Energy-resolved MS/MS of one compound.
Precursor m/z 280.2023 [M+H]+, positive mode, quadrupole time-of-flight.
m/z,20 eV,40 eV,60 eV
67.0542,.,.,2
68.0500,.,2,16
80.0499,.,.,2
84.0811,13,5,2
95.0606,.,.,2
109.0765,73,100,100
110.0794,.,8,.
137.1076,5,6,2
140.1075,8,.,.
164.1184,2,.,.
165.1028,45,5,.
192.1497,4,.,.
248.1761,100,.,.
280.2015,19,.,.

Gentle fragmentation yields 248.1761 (C14H22N3O+) as the main ion, while stronger fragmentation makes 109.0765 (C6H9N2+) the main ion.
1. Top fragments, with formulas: 248.1761 C14H22N3O+; 165.1028 C9H13N2O+; 109.0765 C6H9N2+; 84.0811 C5H10N+; 68.0500 C4H6N+
2. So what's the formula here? C15H25N3O2
3. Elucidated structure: COC1(CNC(=O)C(C)Cc2c(C)n[nH]c2C)CCC1
